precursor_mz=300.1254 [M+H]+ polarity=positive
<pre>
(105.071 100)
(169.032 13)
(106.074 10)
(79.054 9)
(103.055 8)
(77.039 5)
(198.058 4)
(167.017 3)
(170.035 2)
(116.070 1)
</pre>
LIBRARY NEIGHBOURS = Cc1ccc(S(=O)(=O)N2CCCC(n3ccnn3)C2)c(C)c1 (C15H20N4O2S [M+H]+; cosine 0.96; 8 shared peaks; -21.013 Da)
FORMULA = C14H21NO4S
FRAGMENTS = 169.032 C8H9O2S+; 105.071 C8H9+; 79.054 C6H7+
GROUPS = carboxylic acid, sulfonamide, benzene ring
SMILES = CCc1ccccc1S(=O)(=O)N(CCC(=O)O)C(C)C
INSTRUMENT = Bruker timsTOF Pro 2
COLLISION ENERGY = 40 eV
CCS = 159.3
